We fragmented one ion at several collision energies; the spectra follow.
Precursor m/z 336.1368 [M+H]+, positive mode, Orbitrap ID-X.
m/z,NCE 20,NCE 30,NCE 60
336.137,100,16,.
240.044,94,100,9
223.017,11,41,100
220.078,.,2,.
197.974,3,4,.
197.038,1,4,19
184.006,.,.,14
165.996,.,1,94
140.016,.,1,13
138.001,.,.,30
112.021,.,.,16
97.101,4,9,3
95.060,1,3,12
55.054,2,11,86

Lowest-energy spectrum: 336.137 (C16H22N3O3S+) on top. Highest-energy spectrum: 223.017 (C9H7N2O3S+) on top.
State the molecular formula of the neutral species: C16H21N3O3S
Write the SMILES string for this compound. Cn1c(=O)c2cc(C(=O)NC3CCCCCC3)sc2n(C)c1=O
